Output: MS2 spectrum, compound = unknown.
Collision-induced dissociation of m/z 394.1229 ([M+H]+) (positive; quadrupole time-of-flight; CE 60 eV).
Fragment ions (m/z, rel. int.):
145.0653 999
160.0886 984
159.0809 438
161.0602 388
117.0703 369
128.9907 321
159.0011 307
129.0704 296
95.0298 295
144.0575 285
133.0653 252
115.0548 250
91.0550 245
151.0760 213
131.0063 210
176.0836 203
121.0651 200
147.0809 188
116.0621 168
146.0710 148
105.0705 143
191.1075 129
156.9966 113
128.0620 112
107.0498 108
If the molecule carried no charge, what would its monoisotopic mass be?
393.1143
Precursor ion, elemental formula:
C20H22ClFNO4+
For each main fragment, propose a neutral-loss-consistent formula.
161.0602 C10H9O2+, 159.0809 C11H11O+, 145.0653 C10H9O+, 128.9907 C6H3ClF+, 117.0703 C9H9+
Peak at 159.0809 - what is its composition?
C11H11O+
Neutral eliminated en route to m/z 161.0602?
C10H13ClFNO2
What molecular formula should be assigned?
C20H21ClFNO4
DBE:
10
Groups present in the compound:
amide, methoxy, benzene ring, pyrrolidine, aryl fluoride, aryl chloride
SMILES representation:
O(CC(=O)N1CCCC1c1ccc(OC)c(OC)c1)c1ccc(F)cc1Cl
